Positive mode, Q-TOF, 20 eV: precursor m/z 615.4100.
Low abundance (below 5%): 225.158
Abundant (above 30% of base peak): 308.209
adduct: [2M+H]+
formula: C15H25N5O2
groups: amide; urea; piperidine; pyrazole
smiles: CC(C)C(C)NC(=O)C1CCN(C(=O)Nc2cn[nH]c2)CC1
